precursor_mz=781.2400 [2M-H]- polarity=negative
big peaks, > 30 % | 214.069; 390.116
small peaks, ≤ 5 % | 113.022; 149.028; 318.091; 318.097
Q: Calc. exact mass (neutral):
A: 391.1231
Q: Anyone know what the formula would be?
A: C20H19F2NO5
Q: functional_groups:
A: carboxylic acid, amide, benzene ring, aryl fluoride
Q: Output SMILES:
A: O=C(O)CCN(Cc1cccc(F)c1F)C(=O)Cc1ccc2c(c1)OCCO2
Q: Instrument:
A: Bruker timsTOF Pro 2
Q: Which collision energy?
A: 20/40/60 eV combined
Q: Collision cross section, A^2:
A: 261.7
